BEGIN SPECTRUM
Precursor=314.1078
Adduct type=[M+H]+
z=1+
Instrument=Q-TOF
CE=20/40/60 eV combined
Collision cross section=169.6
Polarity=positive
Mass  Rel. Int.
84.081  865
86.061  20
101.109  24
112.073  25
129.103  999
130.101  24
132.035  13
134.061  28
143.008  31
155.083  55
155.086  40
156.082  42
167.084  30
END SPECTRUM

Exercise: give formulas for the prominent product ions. 155.083 C7H11N2O2+; 143.008 C7H5ClF+; 129.103 C6H13N2O+; 84.081 C5H10N+
Which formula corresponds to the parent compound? C14H17ClFN3O2
SMILES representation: O=C(NCc1ccc(F)c(Cl)c1)NC1CCCCNC1=O
